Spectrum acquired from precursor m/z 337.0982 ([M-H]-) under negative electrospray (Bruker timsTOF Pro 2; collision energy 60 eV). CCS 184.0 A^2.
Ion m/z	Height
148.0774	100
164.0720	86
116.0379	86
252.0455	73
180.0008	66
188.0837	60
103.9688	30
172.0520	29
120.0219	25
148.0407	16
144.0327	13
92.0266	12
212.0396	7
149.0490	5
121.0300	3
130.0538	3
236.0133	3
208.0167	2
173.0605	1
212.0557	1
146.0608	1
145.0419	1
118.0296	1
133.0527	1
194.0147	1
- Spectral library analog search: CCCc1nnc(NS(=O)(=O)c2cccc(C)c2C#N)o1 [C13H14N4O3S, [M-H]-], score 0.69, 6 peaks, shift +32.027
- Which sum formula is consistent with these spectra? C14H18N4O4S
- Looking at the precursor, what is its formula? C14H17N4O4S-
- Detected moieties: amide, sulfonamide, benzene ring
- Please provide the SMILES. CCCc1nnc(NS(=O)(=O)c2ccc(C(=O)N(C)C)cc2)o1
